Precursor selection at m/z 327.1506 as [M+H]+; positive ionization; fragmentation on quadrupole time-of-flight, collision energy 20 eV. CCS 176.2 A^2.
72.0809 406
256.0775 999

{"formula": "C19H19FN2O2", "fragments": "256.0775 C15H11FNO2+; 72.0809 C4H10N+", "neutral_losses": "C4H9N (pyrrolidine) to 256.0775", "rdbe": "11", "smiles": "Cc1cccc(NC(=O)c2cccc(F)c2)c1C(=O)N1CCCC1"}
